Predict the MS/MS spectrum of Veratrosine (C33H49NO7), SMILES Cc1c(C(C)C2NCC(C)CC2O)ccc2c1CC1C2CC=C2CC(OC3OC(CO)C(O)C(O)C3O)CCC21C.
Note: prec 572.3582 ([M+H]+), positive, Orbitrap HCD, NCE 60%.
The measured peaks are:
# S, above 30% of base peak
84.0804 [C5H10N+] / 114.0910 [C6H12NO+]
# M, 5-30%
85.0281 [C4H5O2+] / 85.0645 [C5H9O+] / 124.1117 [C8H14N+] / 131.0852 [C10H11+] / 133.1009 [C10H13+] / 145.1010 [C11H13+] / 157.1009 [C12H13+] / 159.1166 [C12H15+] / 171.1167 [C13H15+] / 457.2586 [C27H37O6+]
